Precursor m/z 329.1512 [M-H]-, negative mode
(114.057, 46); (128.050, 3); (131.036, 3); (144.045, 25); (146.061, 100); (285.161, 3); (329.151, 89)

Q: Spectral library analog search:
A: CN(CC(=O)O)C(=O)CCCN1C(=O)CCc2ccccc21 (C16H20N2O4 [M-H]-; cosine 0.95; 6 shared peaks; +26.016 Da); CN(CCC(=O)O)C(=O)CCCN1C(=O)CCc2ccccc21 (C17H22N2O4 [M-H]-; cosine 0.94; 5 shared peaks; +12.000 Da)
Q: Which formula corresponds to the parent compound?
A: C18H22N2O4
Q: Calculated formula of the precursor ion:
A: C18H21N2O4-
Q: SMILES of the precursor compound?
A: O=C(O)C1CCN(C(=O)CCCN2C(=O)CCc3ccccc32)C1
Q: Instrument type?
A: Bruker timsTOF Pro 2
Q: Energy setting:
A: 20/40/60 eV combined
Q: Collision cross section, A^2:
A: 179.1
